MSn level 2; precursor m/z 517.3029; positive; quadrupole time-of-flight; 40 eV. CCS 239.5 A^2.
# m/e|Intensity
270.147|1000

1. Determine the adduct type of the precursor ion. [2M+Na]+
2. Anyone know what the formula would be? C15H21NO2
